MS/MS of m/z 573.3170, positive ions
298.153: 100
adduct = [2M+Na]+
formula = C15H21N3O2
precursor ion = C30H42N6NaO4+
instrument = Bruker timsTOF Pro 2
collision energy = 40 eV
ccs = 233.5
